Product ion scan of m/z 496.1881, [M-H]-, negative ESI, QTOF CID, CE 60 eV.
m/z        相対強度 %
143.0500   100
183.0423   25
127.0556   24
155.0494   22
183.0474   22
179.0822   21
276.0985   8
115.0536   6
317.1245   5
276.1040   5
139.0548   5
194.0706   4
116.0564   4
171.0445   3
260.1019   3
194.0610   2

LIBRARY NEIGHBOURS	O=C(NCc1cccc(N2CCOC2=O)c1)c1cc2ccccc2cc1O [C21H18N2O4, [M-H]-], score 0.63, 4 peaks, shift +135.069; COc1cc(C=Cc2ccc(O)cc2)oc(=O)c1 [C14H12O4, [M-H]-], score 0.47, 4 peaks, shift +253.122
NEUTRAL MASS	497.1951
FORMULA	C29H27N3O5
PRECURSOR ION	C29H26N3O5-
RDBE	18
SMILES	O=C(NCc1ccccc1)c1cc2ccccc2cc1OCC(=O)N1CCN(C(=O)c2ccco2)CC1
